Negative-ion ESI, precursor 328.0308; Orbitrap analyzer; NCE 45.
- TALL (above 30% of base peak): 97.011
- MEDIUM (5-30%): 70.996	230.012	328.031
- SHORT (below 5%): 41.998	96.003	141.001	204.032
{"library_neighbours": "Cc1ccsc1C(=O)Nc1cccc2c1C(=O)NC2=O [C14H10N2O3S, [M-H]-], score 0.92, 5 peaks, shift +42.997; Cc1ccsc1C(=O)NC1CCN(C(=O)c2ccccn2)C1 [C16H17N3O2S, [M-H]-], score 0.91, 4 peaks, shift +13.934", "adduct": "[M-H]-", "formula": "C16H12ClN3OS", "smiles": "O=C(Nc1cnc(-c2ccc(Cl)cc2)nc1)c1sccc1C"}
